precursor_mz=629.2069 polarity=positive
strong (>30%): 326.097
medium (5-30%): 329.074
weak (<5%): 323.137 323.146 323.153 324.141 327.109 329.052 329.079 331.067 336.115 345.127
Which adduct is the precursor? [2M+Na]+
Assigned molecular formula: C14H16F3NO3
Which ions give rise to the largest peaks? 326.097 C14H16F3NNaO3+
Which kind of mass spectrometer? Bruker timsTOF Pro 2
Collision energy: 20 eV
Collision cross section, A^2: 235.8
